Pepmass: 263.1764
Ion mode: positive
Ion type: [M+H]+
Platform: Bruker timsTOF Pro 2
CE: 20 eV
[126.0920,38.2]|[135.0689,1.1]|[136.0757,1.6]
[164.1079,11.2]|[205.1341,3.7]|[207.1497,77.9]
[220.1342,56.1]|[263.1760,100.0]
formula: C15H22N2O2
name: 1-[4-(2-ethoxyphenyl)piperazin-1-yl]propan-1-one
smiles: c1(OCC)ccccc1N1CCN(C(=O)CC)CC1
